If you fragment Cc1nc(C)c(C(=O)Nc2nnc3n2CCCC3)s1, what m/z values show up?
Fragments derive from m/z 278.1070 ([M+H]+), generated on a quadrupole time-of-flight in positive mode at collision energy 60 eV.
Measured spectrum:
mz, int, annotation
69.009, 0.16, 
70.996, 0.07, 
73.011, 0.40, 
80.050, 0.03, 
82.053, 0.02, 
111.030, 0.03, C3H3N4O+
112.022, 0.07, C5H6NS+
114.038, 0.77, C5H8NS+
123.031, 1.00, C4H3N4O+
137.046, 0.25, C5H5N4O+
150.054, 0.06, C6H6N4O+
165.078, 0.69, C7H9N4O+
CCS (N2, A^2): 163.6
